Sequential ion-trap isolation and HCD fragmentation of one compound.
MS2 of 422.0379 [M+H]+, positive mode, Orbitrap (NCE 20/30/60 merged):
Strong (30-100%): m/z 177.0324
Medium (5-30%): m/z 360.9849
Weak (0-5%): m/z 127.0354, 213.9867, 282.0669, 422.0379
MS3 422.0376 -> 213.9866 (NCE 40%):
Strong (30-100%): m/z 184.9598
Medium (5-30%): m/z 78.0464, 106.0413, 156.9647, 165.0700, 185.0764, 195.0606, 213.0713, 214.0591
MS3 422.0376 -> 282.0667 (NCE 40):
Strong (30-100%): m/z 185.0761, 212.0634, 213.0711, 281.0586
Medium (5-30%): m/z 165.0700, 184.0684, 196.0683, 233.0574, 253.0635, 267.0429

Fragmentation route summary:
C17H17BrF4NO2+ -(C9H8F4O)-> C8H9BrNO+
C17H17BrF4NO2+ -(C2H7BrNO)-> C15H10F4O+
{"formula": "C17H16BrF4NO2", "smiles": "OCCNCc1cc(Br)ccc1OCc1ccc(F)c(C(F)(F)F)c1", "name": "USP25/28 inhibitor AZ1"}
